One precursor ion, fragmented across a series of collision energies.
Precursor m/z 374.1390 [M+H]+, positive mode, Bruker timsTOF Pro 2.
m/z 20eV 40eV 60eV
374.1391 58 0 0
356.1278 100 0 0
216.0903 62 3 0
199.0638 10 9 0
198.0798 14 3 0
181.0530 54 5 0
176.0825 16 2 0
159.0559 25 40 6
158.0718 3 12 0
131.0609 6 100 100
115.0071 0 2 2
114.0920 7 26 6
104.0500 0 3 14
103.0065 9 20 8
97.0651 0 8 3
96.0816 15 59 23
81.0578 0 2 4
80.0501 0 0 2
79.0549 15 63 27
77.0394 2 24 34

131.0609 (C8H7N2+) becomes the base peak at high energy, while 356.1278 (C18H19ClN5O+) holds that role at low energy.
1. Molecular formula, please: C18H20ClN5O2
2. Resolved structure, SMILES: O=C(Cc1n[nH]c2ccccc12)NC1CC(Cn2cc(Cl)cn2)CC1O
